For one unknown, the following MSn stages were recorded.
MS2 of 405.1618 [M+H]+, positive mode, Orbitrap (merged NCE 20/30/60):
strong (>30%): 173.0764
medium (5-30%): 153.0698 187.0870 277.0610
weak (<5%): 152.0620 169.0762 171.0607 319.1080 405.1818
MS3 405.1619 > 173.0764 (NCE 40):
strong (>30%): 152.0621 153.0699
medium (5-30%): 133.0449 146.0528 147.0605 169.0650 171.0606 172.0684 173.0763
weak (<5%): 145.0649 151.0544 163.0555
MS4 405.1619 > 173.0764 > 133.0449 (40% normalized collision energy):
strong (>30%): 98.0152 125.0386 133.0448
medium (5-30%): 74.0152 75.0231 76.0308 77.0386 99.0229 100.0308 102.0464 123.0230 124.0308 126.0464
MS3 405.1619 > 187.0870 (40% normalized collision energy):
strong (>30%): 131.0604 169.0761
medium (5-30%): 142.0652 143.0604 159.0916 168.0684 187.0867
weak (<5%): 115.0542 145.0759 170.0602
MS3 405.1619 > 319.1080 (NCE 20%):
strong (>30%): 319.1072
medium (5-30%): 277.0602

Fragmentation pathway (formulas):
C24H22FN2O3+ -(C12H12N2O3)-> C12H10F+ -(C3H4)-> C9H6F+
C24H22FN2O3+ -(C13H11FO2)-> C11H11N2O+
1. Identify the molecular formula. C24H21FN2O3
2. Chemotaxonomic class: Naphthalenes
3. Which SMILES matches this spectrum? CC(C(=O)Nc1cc(C#N)ccc1CCCC(=O)O)c1ccc(F)c2ccccc12
4. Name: ONO-AE3-208
